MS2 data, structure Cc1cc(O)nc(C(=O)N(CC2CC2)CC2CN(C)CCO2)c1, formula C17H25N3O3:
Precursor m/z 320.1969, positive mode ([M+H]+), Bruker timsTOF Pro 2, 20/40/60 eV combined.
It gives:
80.050 2 C5H6N+
86.098 4 C5H12N+
88.077 3 C4H10NO+
96.082 3 C6H10N+
100.076 3 C5H10NO+
108.045 17 C6H6NO+
112.076 21 C6H10NO+
114.092 26 C6H12NO+
122.061 3 C7H8NO+
134.061 3 C8H8NO+
136.040 7 C7H6NO2+
138.056 10 C7H8NO2+
149.072 5 C8H9N2O+
168.139 4 C10H18NO+
191.082 29 C10H11N2O2+
192.103 5 C11H14NO2+
221.129 4 C12H17N2O2+
245.130 6 C14H17N2O2+
266.151 59 C13H20N3O3+
320.198 100 C17H26N3O3+
